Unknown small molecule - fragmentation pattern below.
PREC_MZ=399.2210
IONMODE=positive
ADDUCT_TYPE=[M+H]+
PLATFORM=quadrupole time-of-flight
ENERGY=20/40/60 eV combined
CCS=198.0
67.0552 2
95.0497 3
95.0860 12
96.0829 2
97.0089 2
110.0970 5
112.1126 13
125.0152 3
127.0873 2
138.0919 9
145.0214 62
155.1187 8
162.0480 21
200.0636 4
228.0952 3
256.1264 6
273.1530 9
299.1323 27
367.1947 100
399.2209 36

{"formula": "C19H28F2N4O3", "smiles": "CCC1CN(C(=O)CC2(OC)CCC2)CCC1NC(=O)c1cc(C(F)F)[nH]n1", "name": "5-(difluoromethyl)-N-{3-ethyl-1-[2-(1-methoxycyclobutyl)acetyl]piperidin-4-yl}-1H-pyrazole-3-carboxamide"}
